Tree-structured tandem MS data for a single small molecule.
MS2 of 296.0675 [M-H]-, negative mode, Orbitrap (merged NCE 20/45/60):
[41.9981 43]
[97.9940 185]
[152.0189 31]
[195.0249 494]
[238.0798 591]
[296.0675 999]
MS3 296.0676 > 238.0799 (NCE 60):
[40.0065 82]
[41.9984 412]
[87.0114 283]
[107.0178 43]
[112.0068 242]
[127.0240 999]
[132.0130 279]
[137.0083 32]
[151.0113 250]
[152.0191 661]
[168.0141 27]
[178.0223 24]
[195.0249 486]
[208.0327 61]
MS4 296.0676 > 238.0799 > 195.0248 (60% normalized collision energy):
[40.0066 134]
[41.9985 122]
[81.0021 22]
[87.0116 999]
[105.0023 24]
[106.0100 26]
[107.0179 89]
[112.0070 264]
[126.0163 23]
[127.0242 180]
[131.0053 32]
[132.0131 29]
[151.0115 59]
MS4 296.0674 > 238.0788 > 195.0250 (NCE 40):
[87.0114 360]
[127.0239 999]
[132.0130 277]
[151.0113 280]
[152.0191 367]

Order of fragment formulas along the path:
C13H12F2N3OS- -(C2H2S)-> C11H10F2N3O-
{"formula": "C13H13F2N3OS", "smiles": "CCCNc1c(F)cc(C(=O)Nc2nccs2)cc1F"}
